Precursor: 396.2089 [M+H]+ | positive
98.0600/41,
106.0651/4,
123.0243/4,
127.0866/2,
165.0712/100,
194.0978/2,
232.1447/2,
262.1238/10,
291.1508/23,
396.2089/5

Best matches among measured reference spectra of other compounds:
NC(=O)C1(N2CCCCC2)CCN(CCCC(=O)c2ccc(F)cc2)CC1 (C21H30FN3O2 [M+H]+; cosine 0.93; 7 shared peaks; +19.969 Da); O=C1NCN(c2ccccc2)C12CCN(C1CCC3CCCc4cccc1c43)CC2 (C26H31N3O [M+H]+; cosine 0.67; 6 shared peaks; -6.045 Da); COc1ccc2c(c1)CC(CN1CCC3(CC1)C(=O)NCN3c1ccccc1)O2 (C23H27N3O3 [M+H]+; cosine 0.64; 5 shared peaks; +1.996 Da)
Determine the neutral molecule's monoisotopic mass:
395.2009
What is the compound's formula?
C23H26FN3O2
Chemical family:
Organooxygen compounds / Carbonyl compounds
Translate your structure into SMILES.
O=C(CCCN1CCC2(CC1)C(=O)NCN2c1ccccc1)c1ccc(F)cc1
Name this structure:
spiperone
Instrument:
Orbitrap ID-X
Collision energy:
NCE 30%
